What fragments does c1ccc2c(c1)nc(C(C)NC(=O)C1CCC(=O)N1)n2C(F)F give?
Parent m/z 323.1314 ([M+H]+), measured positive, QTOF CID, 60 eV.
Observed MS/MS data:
abundant (over 30%): [145.077]
less abundant (5 to 30%): [84.045 / 92.050 / 119.061 / 169.058 / 195.074]
low abundance (up to 5%): [143.061 / 144.069]
CCS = 174.4
